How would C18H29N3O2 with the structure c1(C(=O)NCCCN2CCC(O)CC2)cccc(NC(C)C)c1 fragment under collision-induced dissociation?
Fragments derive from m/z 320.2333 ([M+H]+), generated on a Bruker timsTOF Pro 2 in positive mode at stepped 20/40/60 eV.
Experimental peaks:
320.2334 (100, C18H30N3O2+), 162.0920 (95, C10H12NO+), 219.1498 (59, C13H19N2O+), 92.0496 (50, C6H6N+), 134.0969 (26, C9H12N+), 65.0388 (4, C5H5+), 94.0653 (3, C6H8N+)
Collision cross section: 186.0
